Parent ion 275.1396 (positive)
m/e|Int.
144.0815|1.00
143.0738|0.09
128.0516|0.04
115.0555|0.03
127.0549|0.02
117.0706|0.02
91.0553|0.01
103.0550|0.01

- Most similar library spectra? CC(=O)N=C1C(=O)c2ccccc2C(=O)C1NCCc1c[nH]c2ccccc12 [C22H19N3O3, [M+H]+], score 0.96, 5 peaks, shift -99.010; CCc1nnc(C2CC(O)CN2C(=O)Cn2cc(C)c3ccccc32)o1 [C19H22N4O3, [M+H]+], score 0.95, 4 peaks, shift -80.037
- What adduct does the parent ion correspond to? [M+H]+
- Which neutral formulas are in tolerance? C8H18N8OS (-0.4 ppm), C7H20ClFN6O2 (+1.1 ppm), C15H18N2O3 (+2.1 ppm), C15H21ClF2 (+8.5 ppm); 18 CHNOPSFCl formulas within 10 ppm
- Deduce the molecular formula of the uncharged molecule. C15H18N2O3
- Precursor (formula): C15H19N2O3+
- Precursor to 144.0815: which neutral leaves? C5H9NO3
- Structure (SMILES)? COC(=O)C(C)NC(=O)Cn1cc(C)c2ccccc21
- Instrument: Bruker timsTOF Pro 2
- Energy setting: 40 eV
- CCS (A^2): 165.2
